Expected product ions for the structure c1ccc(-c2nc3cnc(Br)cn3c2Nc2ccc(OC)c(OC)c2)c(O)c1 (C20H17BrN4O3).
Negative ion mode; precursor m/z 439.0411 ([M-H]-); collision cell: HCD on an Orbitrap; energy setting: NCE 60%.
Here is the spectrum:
78.918 <100> [Br-]
94.029 <7>
134.024 <50> [C7H4NO2-]
151.000 <6>
274.061 <4>
301.072 <28>
302.056 <4>
329.067 <11>
381.000 <7> [C17H10BrN4O2-]
408.993 <23> [C18H10BrN4O3-]
